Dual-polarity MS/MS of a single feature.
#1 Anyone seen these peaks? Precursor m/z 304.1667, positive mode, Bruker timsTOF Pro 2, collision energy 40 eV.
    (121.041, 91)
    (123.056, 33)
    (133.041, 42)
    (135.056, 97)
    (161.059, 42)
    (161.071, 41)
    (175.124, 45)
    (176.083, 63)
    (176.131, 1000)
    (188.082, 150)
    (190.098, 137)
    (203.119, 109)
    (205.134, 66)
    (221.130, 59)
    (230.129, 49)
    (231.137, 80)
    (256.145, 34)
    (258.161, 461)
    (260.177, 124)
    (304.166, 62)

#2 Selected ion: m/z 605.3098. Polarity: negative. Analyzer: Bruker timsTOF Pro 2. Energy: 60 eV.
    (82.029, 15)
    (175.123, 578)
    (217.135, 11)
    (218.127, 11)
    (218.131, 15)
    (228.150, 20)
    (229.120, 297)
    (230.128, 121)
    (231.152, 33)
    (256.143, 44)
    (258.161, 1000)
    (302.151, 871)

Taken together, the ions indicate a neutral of 303.1594 from 304.1667 as [M+H]+; 303.1585 from 605.3098 as [2M-H]-.
FORMULA: C16H21N3O3
FRAGMENTS: from the [2M-H]- precursor, 302.151 C16H20N3O3-, 258.161 C15H20N3O-, 230.128 C13H16N3O-, 175.123 C11H15N2-
SMILES: c1(C(=O)NC2(C(=O)O)CC2)ccc(N2CCCCCC2)nc1
